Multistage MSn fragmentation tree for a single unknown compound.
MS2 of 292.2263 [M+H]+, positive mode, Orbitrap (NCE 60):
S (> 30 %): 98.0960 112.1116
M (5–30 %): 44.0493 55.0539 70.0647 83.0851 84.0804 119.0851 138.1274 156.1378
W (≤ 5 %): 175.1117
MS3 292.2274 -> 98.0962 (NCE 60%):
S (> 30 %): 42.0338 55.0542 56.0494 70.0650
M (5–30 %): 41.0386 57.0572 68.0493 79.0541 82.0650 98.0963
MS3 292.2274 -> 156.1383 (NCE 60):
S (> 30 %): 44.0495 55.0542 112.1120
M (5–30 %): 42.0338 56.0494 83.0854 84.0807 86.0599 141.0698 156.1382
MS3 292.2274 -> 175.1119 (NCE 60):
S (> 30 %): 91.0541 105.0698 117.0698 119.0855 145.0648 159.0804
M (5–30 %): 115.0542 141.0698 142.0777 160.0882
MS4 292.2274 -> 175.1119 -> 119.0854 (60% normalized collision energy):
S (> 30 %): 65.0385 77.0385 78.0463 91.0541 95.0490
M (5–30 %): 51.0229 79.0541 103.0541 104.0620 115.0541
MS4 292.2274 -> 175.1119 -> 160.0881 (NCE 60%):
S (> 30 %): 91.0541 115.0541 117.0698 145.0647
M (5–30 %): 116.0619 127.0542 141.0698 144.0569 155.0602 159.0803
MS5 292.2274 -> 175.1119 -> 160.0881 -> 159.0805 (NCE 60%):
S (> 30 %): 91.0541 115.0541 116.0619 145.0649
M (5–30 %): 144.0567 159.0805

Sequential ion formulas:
C18H30NO2+ -(C12H18O2)-> C6H12N+
C18H30NO2+ -(C9H12O)-> C9H18NO+
C18H30NO2+ -(C6H15NO)-> C12H15O+ -(C3H4O)-> C9H11+
C18H30NO2+ -(C6H15NO)-> C12H15O+ -(CH3)-> C11H12O+ -(H)-> C11H11O+
1. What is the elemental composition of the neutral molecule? C18H29NO2
2. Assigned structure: Cc1cc(C)c(C)c(OCC(O)CN2CCCCC2C)c1
